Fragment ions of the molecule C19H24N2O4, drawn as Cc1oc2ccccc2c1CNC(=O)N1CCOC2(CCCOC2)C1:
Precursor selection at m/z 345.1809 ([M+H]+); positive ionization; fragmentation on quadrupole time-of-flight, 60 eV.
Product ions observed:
70.030 4 C3H4NO+
77.040 2 C6H5+
79.055 7 C6H7+
87.045 2 C4H7O2+
88.041 4 C3H6NO2+
91.055 11 C7H7+
97.066 24 C6H9O+
114.055 4 C5H8NO2+
115.055 31 C9H7+
117.071 13 C9H9+
127.055 6 C10H7+
145.065 100 C10H9O+
184.098 3 C9H14NO3+
Collision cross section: 178.0
